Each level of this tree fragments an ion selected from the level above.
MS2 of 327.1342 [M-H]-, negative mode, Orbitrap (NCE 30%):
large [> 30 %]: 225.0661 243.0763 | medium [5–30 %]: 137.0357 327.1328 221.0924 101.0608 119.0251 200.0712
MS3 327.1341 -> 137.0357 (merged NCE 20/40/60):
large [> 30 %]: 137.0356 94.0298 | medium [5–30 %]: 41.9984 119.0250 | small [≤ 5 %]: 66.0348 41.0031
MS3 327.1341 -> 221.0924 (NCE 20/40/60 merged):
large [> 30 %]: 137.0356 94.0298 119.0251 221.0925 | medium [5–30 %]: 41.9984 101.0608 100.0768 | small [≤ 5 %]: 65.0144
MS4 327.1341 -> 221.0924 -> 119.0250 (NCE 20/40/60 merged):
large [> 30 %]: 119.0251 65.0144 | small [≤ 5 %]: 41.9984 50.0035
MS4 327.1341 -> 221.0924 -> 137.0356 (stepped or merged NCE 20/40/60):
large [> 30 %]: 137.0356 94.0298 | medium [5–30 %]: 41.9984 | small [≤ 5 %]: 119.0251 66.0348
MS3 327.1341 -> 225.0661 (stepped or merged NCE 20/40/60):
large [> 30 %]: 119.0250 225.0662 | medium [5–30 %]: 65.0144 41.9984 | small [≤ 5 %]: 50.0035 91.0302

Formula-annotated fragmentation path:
C18H19N2O4- -(C12H14O2)-> C6H5N2O2-
C18H19N2O4- -(C7H6O)-> C11H13N2O3- -(C5H10O2)-> C6H3N2O-
C18H19N2O4- -(C7H6O)-> C11H13N2O3- -(C5H8O)-> C6H5N2O2-
C18H19N2O4- -(C5H10O2)-> C13H9N2O2-
- Molecular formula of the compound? C18H20N2O4
- SMILES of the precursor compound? CC(C)CC(=O)n1cc(C(N)=O)c(=O)cc1C(O)c1ccccc1
